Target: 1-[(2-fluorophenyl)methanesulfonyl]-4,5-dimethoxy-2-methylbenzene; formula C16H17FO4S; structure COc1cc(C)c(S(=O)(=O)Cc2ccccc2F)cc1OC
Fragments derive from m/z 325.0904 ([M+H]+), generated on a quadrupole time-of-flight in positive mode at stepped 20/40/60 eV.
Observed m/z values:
109.045(100)
260.121(58)
138.067(22)
199.043(20)
245.099(19)
246.105(14)
200.046(11)
199.057(6)
123.044(5)
156.023(5)
95.049(5)
